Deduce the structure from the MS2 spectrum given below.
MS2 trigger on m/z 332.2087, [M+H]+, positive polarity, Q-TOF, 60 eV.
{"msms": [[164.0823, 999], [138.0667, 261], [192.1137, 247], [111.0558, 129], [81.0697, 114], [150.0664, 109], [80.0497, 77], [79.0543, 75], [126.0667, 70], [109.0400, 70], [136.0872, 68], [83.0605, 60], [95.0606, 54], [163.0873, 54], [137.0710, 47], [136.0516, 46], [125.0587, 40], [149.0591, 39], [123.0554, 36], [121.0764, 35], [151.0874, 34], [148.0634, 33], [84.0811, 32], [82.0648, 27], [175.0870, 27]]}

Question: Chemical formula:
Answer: C17H25N5O2
Question: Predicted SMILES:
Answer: Cn1ccnc(N2CCCC(NC(=O)NC3C=CCCC3)C2)c1=O
